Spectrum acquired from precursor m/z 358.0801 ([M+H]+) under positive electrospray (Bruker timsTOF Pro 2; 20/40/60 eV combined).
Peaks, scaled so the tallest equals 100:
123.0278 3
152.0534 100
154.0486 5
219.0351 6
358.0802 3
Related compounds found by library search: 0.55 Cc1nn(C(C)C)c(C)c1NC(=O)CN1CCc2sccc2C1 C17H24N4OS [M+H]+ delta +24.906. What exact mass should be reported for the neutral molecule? 357.0718. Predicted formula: C16H15N5OS2. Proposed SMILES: Cn1c(=O)c2sccc2n2c(CN3CCc4sccc4C3)nnc12.
